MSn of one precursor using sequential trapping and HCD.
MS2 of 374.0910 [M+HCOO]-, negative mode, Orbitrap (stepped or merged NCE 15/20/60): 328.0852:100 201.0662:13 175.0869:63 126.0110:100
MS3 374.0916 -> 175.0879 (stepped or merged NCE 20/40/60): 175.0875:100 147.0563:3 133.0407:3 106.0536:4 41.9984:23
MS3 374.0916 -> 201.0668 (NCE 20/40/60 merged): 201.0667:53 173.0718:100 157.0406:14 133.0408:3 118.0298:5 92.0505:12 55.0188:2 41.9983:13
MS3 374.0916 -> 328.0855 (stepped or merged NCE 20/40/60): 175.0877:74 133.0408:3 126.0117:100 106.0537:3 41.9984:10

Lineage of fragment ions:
C18H17ClN3O4- -(C8H6ClNO3)-> C10H11N2O-
C18H17ClN3O4- -(C7H8ClNO2)-> C11H9N2O2-
C18H17ClN3O4- -(CH2O2)-> C17H15ClN3O2-
Question: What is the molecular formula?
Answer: C17H16ClN3O2
Question: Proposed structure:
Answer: O=C(Nc1ccc(Cl)cc1)Nc1ccc(N2CCCC2=O)cc1
Question: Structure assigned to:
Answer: 1-(4-chlorophenyl)-3-[4-(2-oxopyrrolidin-1-yl)phenyl]urea
